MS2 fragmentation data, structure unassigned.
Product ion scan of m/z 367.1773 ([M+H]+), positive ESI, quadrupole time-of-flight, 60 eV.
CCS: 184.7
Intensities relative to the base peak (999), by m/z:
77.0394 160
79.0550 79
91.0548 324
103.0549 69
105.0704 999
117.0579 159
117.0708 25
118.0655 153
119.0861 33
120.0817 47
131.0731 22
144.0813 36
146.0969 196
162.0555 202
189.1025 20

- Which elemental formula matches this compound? C20H22N4O3
- What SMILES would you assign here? O=C(NCCN1Cc2ccccc2C1)NCCn1c(=O)oc2ccccc21
- What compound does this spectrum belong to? 3-[2-(2,3-dihydro-1H-isoindol-2-yl)ethyl]-1-[2-(2-oxo-2,3-dihydro-1,3-benzoxazol-3-yl)ethyl]urea
